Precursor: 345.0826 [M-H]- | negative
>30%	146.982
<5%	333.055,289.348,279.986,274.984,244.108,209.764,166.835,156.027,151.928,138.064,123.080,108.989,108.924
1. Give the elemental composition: C15H17ClF2N2O3
2. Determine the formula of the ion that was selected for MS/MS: C15H16ClF2N2O3-
3. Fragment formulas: 146.982 C6H2ClF2-
4. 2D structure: CC(=O)N1CCCC(O)(C(=O)NCc2cc(F)c(Cl)cc2F)C1
5. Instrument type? Bruker timsTOF Pro 2
6. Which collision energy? 60 eV
7. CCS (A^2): 186.0
